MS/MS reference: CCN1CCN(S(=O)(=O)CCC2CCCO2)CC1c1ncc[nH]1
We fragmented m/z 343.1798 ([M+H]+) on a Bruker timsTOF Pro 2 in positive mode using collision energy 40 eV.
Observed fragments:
69.046 4; 83.062 8; 96.069 7; 97.075 10; 111.092 100; 112.100 59; 175.033 3; 182.142 12; 203.028 3; 211.181 9
